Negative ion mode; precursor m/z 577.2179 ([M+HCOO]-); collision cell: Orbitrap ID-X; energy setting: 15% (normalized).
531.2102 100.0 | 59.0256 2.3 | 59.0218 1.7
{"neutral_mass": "532.2198", "formula": "C29H27F3N6O", "fragments": "531.2102 C29H26F3N6O-", "groups": "amide, tertiary amine, benzene ring, pyridine, piperazine, pyrazole, trifluoromethyl", "smiles": "Cc1ccc(C(=O)Nc2ccc(CN3CCN(C)CC3)c(C(F)(F)F)c2)cc1C#Cc1cnc2[nH]ncc2c1"}
